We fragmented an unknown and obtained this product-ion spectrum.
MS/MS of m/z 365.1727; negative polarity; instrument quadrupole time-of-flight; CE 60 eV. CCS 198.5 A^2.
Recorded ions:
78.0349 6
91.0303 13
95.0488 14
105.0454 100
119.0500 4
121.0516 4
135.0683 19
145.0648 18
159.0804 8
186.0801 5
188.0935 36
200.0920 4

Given [M-H]-, one obtains M = 365.1727 + 1.0073 = 366.1800 Da.
Accurate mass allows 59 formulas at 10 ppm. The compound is C19H22N6O2 (-1.2 ppm, 12 rings plus double bonds).
So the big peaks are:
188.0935 C9H10N5-, loss of C10H11NO2
186.0801 C9H8N5-, loss of C10H13NO2
135.0683 C6H7N4-, loss of C13H14N2O2
119.0500 C8H7O-, loss of C11H14N6O
105.0454 C6H5N2-, loss of C13H16N4O2
95.0488 C6H7O-, loss of C13H14N6O
91.0303 C5H3N2-, loss of C14H18N4O2
78.0349 C5H4N-, loss of C14H17N5O2
Substructures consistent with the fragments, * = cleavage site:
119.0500 *c1cccc(OCC)c1
95.0488 *Oc1cccc(*)c1
Identity: 3-[5-(3-ethoxybenzoyl)-2H,4H,5H,6H,7H-pyrazolo[4,3-c]pyridin-7-yl]-5-ethyl-4H-1,2,4-triazole, C19H22N6O2, structure c1ccc(OCC)cc1C(=O)N1Cc2c[nH]nc2C(c2nnc(CC)[nH]2)C1.
Configuration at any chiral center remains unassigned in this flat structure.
